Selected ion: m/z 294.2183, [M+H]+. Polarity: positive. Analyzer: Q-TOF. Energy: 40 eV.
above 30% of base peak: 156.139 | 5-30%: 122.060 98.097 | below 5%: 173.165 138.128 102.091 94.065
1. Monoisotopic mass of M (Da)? 293.2103
2. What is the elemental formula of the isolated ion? C16H28N3O2+
3. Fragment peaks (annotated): 156.139 C9H18NO+; 122.060 C7H8NO+; 98.097 C6H12N+
4. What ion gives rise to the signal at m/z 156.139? C9H18NO+
5. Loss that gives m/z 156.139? C7H10N2O
6. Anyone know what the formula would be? C16H27N3O2
7. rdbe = 5
8. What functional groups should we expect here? phenol, alcohol, secondary amine, tertiary amine, pyridine, piperidine
9. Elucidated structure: Cc1ccc(O)c(CNCC2CCN(CC(C)O)CC2)n1
